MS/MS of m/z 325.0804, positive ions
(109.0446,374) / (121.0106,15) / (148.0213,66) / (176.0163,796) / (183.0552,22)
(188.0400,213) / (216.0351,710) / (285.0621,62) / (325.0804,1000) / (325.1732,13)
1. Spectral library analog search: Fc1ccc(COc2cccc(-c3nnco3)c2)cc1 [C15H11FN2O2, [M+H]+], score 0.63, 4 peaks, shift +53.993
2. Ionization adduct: [M+H]+
3. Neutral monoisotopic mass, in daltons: 324.0733
4. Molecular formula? C18H13FN2OS
5. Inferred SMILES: N#CCSc1nccc2c(OCc3ccc(F)cc3)cccc12
6. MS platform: Orbitrap ID-X
7. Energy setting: NCE 20/30/45/60 merged
